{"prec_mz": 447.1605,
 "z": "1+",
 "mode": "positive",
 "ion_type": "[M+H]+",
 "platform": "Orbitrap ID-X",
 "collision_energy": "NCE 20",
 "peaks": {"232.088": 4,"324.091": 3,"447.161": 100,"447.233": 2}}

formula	C20H23FN6O3S
groups	methoxy, sulfonamide, benzene ring, pyrazole, pyrimidine, aryl fluoride
smiles	c1cc(OC)ccc1-c1ncnc(N2CC(N(C)S(=O)(=O)c3c(C)n[nH]c3C)C2)c1F
